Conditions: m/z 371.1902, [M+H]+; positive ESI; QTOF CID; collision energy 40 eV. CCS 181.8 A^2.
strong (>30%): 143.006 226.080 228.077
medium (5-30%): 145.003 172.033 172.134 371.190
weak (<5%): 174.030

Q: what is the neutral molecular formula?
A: C19H28ClFN2O2
Q: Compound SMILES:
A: OCC1(CNC2CCN(Cc3c(F)cccc3Cl)CC2)CCOCC1
